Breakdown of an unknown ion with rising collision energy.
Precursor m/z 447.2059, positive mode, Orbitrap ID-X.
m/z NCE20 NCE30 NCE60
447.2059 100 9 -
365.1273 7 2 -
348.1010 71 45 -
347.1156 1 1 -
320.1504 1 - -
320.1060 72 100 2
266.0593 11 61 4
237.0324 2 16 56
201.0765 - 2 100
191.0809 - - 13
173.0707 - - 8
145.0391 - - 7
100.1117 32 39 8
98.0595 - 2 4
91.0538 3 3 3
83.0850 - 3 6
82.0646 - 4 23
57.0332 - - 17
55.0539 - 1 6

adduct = [M+H]+
fragments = 348.1010 C16H18N3O4S+; 320.1060 C15H18N3O3S+; 266.0593 C11H12N3O3S+; 237.0324 C10H9N2O3S+; 100.1117 C6H14N+; 82.0646 C5H8N+; 57.0332 C3H5O+
formula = C22H30N4O4S
smiles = CCc1nc(-c2ccc(S(=O)(=O)N3CCC(C(=O)NC4CCCCC4)CC3)cc2)no1
name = N-CYCLOHEXYL-1-[4-(5-ETHYL-1,2,4-OXADIAZOL-3-YL)BENZENESULFONYL]PIPERIDINE-4-CARBOXAMIDE
